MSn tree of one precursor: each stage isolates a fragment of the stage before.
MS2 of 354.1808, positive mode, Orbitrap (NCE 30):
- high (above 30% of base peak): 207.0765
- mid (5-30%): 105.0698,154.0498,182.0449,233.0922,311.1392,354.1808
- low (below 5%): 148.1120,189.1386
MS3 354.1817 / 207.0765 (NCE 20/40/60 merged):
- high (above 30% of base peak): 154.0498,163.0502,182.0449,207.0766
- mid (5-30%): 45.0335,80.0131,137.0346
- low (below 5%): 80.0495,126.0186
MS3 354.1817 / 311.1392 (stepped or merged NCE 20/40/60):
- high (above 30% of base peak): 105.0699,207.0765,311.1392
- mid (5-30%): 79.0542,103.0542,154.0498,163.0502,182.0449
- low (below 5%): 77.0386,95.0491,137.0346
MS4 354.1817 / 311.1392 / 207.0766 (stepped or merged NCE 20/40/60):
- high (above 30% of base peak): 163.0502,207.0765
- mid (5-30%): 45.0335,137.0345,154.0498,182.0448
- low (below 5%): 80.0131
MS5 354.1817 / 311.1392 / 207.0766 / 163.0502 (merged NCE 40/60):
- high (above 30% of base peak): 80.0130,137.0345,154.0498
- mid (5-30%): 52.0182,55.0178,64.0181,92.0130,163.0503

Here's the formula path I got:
C20H24N3O3+, minus C10H13N gives C10H11N2O3+
C20H24N3O3+, minus C2H5N gives C18H19N2O3+, minus C8H8 gives C10H11N2O3+, minus C2H4O gives C8H7N2O2+
adduct: [M+H]+
formula: C20H23N3O3
smiles: O=C(c1ccc2c(n1)OCCO2)N1CCN(CCc2ccccc2)CC1
